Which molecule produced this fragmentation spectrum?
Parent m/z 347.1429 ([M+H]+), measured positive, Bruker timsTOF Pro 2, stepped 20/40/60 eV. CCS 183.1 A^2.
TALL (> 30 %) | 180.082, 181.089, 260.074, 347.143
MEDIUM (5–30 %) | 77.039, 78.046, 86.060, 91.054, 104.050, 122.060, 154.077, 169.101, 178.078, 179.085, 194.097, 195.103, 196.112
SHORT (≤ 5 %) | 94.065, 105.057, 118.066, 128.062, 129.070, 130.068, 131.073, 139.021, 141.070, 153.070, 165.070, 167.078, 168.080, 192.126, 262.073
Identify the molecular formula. C18H22N2O3S. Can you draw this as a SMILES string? Cc1cccc(S(=O)(=O)Nc2cccc(CN3CCOCC3)c2)c1.
